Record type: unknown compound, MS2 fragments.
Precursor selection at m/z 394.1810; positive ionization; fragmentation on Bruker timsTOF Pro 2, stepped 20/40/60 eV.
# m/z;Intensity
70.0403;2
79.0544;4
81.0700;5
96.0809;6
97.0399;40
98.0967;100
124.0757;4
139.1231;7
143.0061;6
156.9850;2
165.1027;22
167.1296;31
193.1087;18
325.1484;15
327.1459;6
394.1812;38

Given [M+H]+, one obtains M = 394.1810 - 1.0073 = 393.1737 Da.
Formula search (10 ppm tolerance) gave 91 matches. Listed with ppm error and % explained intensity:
C14H22F3N7O3 +0.3 ppm, 97%
C19H25ClFN5O +1.4 ppm, 98%
C18H25FN5O2P +1.9 ppm, 98%
C12H27N9O2S2 +2.1 ppm, 98%
C17H21F2N7O2 +3.2 ppm, 95%
The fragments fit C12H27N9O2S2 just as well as C19H25ClFN5O, but the true formula is C19H25ClFN5O (+1.4 ppm, RDBE 9).
Observed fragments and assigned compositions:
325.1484 C17H23ClFN2O+, loss of C2H3N3
193.1087 C9H13N4O+, loss of C10H13ClFN
167.1296 C8H15N4+, loss of C11H11ClFNO
139.1231 C8H15N2+, loss of C11H11ClFN3O
98.0967 C6H12N+, loss of C13H14ClFN4O
97.0399 C4H5N2O+, loss of C15H21ClFN3
96.0809 C6H10N+, loss of C13H16ClFN4O
81.0700 C6H9+, loss of C13H17ClFN5O
79.0544 C6H7+, loss of C13H19ClFN5O
Likely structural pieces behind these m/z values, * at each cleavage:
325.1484 *CC1CCN(C(=O)NCC(C)(C)c2ccc(F)cc2Cl)CC1
193.1087 *C(=O)N1CCC(Cn2ccnn2)CC1
167.1296 *N1CCC(Cn2ccnn2)CC1
98.0967 *CC1CCN(*)CC1
Final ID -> CC(C)(CNC(=O)N1CCC(Cn2ccnn2)CC1)c1ccc(F)cc1Cl | C19H25ClFN5O
